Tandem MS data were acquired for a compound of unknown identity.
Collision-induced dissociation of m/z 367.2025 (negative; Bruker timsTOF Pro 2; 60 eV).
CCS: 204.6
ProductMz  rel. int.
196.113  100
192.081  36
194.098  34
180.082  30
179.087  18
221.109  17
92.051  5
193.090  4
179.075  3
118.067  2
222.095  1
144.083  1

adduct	[M-H]-
neutral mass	368.2100
precursor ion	C22H27N2O3-
fragments	196.113 C14H14N-; 194.098 C14H12N-; 192.081 C14H10N-
formula	C22H28N2O3
rdbe	10
groups	amide; alcohol; aniline nitrogen; benzene ring
smiles	Cc1cccc(Nc2ccccc2C(=O)NCC2(CCO)CCOC2)c1C
